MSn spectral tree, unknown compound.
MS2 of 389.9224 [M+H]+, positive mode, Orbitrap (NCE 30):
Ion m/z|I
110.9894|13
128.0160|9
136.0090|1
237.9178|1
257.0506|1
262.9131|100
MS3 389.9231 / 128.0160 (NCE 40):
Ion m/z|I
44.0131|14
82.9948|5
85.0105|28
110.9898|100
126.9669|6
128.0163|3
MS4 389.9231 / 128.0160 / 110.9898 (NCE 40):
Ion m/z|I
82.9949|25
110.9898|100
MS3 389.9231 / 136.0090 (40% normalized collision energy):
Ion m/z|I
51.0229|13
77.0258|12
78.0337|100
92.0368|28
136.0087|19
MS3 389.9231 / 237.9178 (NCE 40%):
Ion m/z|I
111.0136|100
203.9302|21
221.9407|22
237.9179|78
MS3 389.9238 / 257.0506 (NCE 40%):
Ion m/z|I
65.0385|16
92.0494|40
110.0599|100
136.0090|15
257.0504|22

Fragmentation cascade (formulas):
C11H9IN3OS2+, minus C6H3IN2S gives C5H6NOS+, minus H3N gives C5H3OS+
C11H9IN3OS2+, minus C5H5INOS gives C6H4N2S+
Neutral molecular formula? C11H8IN3OS2. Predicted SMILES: O=C(NC(=S)Nc1ccc(I)cn1)c1cccs1.
